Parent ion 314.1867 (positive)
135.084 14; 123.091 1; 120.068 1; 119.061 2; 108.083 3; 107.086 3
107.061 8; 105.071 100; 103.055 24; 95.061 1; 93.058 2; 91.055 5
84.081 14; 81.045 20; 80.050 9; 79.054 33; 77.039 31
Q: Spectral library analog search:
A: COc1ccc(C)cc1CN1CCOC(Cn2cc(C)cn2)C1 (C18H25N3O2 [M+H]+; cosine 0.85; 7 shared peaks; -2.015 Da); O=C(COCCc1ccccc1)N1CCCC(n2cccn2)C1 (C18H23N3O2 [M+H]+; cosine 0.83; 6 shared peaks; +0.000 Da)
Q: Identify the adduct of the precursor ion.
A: [M+H]+
Q: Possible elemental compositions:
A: C9H25FN7O2P (+0.9 ppm), C18H23N3O2 (+1.3 ppm), C13H26F3N3S (-1.7 ppm), C15H27ClF3N (+3.2 ppm), C13H29FNO4P (-7.7 ppm); 26 CHNOPSFCl formulas within 10 ppm
Q: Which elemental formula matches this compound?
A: C18H23N3O2
Q: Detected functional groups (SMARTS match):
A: amide; methoxy; benzene ring; piperidine; pyrazole
Q: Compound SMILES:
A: COc1ccc(C)cc1CC(=O)N1CCCCC1c1cn[nH]c1
Q: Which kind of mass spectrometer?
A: Bruker timsTOF Pro 2
Q: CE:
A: 60 eV
Q: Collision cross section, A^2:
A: 174.8
